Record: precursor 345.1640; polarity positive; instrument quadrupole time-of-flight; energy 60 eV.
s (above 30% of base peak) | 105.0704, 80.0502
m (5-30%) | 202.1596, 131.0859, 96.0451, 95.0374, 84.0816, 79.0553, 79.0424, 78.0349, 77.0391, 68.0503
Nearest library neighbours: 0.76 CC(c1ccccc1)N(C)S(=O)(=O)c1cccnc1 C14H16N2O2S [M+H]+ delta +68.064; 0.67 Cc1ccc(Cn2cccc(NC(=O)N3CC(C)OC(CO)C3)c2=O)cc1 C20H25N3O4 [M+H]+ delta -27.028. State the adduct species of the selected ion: [M+H]+. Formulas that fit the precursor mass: C19H24N2O2S (+2.5 ppm), C9H25FN8OS2 (-2.8 ppm), C21H22F2O2 (-6.0 ppm), C11H23ClF2N6O2 (+8.2 ppm), C16H20N6O3 (-8.6 ppm); 63 CHNOPSFCl formulas within 10 ppm. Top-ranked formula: C19H24N2O2S. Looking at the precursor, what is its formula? C19H25N2O2S+. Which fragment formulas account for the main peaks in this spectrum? 131.0859 C10H11+, 105.0704 C8H9+, 80.0502 C5H6N+, 79.0424 C5H5N+, 68.0503 C4H6N+. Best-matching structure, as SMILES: Cc1ccc(CCC2CCN(S(=O)(=O)c3cccnc3)CC2)cc1. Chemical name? 3-({4-[2-(4-methylphenyl)ethyl]piperidin-1-yl}sulfonyl)pyridine.
